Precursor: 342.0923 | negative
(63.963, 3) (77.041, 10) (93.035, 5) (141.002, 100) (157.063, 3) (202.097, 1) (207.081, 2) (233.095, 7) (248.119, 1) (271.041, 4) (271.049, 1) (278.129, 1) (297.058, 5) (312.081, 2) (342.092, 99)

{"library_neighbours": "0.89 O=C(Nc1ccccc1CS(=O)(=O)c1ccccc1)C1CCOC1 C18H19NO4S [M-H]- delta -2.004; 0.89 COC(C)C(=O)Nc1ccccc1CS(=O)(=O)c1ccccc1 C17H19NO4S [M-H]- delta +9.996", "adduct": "[M-H]-", "candidate_formulas": "C17H17N3O3S (+1.5 ppm), C9H22ClN7OS2 (-5.8 ppm), C9H15F6N3O4 (+8.5 ppm); 78 CHNOPSFCl formulas within 10 ppm", "formula": "C17H17N3O3S", "rdbe": "11", "smiles": "C1CCOC1c1nc2cc(NS(=O)(=O)c3ccccc3)ccc2[nH]1", "instrument": "Bruker timsTOF Pro 2", "collision_energy": "stepped 20/40/60 eV", "ccs": "186.4"}
